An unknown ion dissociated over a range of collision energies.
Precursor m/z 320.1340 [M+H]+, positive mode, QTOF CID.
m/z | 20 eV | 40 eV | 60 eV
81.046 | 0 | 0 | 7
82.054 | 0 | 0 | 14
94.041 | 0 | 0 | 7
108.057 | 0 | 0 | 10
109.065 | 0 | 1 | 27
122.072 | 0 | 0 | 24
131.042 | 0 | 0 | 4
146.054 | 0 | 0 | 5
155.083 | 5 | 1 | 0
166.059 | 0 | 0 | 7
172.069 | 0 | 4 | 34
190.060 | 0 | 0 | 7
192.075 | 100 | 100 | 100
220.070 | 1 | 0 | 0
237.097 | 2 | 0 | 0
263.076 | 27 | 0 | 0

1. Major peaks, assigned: 263.076 C9H10F3N4O2+, 192.075 C7H9F3N3+, 82.054 C4H6N2+
2. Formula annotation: C12H16F3N5O2
3. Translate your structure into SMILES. CC(Nc1ccn(CC(F)(F)F)n1)C(=O)NC(=O)NC1CC1
